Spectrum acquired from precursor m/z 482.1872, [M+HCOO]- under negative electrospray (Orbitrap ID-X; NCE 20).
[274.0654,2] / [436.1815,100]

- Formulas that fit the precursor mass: C24H33Cl2NO2 (+0.4 ppm), C23H27N5O2S (+1.0 ppm), C19H32FNO7S (+1.5 ppm), C20H31ClF3N3S (+2.4 ppm), C16H31ClF3N3O5 (-3.3 ppm); 78 CHNOPSFCl formulas within 5 ppm
- Top-ranked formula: C23H27N5O2S
- What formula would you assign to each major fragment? 436.1815 C23H26N5O2S-
- Which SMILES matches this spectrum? CCCC(NC(=O)c1cnc2snc(C)c2c1)C(=O)Nc1cccc(N2CCCC2)c1
